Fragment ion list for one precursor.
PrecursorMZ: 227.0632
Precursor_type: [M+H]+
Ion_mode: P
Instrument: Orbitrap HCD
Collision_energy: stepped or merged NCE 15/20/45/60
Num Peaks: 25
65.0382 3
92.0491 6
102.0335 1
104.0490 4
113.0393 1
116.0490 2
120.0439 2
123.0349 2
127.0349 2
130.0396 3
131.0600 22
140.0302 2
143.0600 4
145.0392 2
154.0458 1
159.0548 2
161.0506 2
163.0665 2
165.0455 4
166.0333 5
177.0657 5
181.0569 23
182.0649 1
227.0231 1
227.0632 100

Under [M+H]+, neutral M equals 227.0632 - 1.0073 = 226.0559 Da.
8 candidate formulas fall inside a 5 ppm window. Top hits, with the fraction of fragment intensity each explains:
C11H12FO2P +0.1 ppm, 42%
C5H14N4O2S2 +0.5 ppm, 35%
C12H12ClFO -0.7 ppm, 9%
C10H8F2N2O2 +2.4 ppm, 97%
C13H10N2S -2.4 ppm, 41%
m/z 131.0600 fits C8H7N2+ from C10H8F2N2O2 but has no sub-formula in C11H12FO2P.
Looks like C10H8F2N2O2 is the answer: fragments fit, +2.4 ppm, RDBE 7.
Fragment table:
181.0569 C9H7F2N2+, loss of formic acid (or H2O + CO) (CH2O2)
166.0333 C8H4F2N2+, loss of C2H5O2
165.0455 C8H6FN2O+, loss of C2H3FO
143.0600 C9H7N2+, loss of CH2F2O2
131.0600 C8H7N2+, loss of C2H2F2O2
The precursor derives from 2,2-difluoro-2-(1-methyl-1H-1,3-benzodiazol-2-yl)acetic acid (C10H8F2N2O2), SMILES Cn1c(C(F)(F)C(=O)O)nc2ccccc21.
